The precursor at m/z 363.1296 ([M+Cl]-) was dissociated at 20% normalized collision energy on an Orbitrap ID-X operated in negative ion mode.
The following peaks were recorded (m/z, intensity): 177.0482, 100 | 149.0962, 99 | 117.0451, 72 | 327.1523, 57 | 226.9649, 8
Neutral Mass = 328.1609
Formula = C19H24N2OS
Neutral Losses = ClH (hydrogen chloride) to 327.1523
Groups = aniline nitrogen; benzene ring
Smiles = N(CCOc1ccc(C(C)(C)C)cc1)C(=S)Nc1ccccc1
